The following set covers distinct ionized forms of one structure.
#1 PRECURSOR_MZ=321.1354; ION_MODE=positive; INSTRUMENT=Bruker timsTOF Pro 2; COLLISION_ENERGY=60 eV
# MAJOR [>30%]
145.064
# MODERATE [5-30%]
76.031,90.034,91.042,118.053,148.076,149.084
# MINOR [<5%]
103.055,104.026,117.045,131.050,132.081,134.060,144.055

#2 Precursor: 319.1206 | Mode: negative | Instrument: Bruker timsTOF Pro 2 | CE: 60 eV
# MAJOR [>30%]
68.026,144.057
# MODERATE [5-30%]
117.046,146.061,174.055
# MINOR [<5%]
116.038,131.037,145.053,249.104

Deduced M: 320.1281 from 321.1354 as [M+H]+, 320.1279 from 319.1206 as [M-H]-.
Q: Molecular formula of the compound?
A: C18H16N4O2
Q: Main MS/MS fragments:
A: from the [M+H]+ precursor, 148.076 C9H10NO+; 145.064 C10H9O+; 91.042 C6H5N+; 90.034 C6H4N+; 76.031 C6H4+
Q: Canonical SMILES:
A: O=C(c1ccc(-n2cnnc2)cc1)N1CCCc2cccc(O)c21
